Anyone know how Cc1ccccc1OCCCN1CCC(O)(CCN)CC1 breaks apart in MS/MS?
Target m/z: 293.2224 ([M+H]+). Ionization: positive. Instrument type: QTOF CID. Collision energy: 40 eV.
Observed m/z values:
above 30% of base peak: 110.097,112.113,138.129,246.186. 5-30%: 70.065,96.081,98.097,121.066,122.097,124.113,140.107,149.097. below 5%: 72.081,79.054,81.070,82.066,91.054,93.070,150.130.
Collision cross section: 169.7
